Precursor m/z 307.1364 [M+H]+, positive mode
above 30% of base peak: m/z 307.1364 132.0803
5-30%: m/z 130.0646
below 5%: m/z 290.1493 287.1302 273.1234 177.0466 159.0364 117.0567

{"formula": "C15H16F2N4O", "smiles": "Cn1nc(C(=O)NC(c2cccnc2)C2CC2)cc1C(F)F", "instrument": "Orbitrap ID-X", "collision_energy": "NCE 20"}
